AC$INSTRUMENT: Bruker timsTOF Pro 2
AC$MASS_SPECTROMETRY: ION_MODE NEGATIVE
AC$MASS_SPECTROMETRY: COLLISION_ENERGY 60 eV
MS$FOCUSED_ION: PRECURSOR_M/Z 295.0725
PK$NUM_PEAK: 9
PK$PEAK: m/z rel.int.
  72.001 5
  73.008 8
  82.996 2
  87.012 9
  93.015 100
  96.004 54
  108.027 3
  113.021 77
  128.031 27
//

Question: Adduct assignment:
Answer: [M-H]-
Question: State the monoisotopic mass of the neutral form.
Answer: 296.0795
Question: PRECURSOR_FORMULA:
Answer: C14H13F2N2OS-
Question: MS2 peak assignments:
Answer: 128.031 C6H4F2N-; 113.021 C6H3F2-; 96.004 C5H4S-; 93.015 C6H2F-; 73.008 C6H-
Question: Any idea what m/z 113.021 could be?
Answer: C6H3F2-
Question: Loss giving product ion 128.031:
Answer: C8H9NOS
Question: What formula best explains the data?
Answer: C14H14F2N2OS
Question: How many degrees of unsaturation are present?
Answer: 8
Question: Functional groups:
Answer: amide; aniline nitrogen; benzene ring; thiophene; aryl fluoride
Question: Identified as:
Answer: 2-[(3,5-difluorophenyl)amino]-N-[2-(thiophen-2-yl)ethyl]acetamide
Question: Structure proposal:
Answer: O=C(CNc1cc(F)cc(F)c1)NCCc1cccs1
